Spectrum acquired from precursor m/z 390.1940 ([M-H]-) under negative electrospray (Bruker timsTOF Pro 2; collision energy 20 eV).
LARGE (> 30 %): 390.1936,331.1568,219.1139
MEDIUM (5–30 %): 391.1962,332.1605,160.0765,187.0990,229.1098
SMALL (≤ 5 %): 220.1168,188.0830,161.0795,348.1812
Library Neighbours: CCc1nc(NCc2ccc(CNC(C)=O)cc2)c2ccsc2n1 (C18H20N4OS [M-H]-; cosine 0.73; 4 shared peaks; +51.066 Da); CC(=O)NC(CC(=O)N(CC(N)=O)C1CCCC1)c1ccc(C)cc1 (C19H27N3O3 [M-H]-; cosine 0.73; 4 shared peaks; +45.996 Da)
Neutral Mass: 391.2008
Formula: C22H25N5O2
Fragments: 331.1568 C20H19N4O-, 219.1139 C12H15N2O2-, 160.0765 C10H10NO-
Smiles: CC(=O)NC(CC(=O)NC(c1ccccc1)c1n[nH]c(C)n1)c1ccc(C)cc1
